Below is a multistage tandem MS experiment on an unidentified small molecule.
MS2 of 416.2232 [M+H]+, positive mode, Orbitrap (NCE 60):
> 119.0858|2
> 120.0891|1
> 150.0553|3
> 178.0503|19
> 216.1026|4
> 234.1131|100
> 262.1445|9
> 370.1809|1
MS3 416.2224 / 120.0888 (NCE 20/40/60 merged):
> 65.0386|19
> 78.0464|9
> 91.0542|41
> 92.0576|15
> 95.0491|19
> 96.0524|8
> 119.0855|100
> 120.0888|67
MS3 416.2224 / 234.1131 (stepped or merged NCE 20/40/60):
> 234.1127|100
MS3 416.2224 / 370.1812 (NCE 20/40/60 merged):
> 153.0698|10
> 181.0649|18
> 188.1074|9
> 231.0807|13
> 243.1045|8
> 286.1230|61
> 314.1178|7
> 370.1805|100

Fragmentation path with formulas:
C27H30NO3+, minus C14H14 gives C13H16NO3+
C27H30NO3+, minus C2H6O gives C25H24NO2+
formula	C27H29NO3
name	ITD-1
smiles	CCOC(=O)C1=C(C)NC2=C(C(=O)CC(C)(C)C2)C1c1ccc(-c2ccccc2)cc1
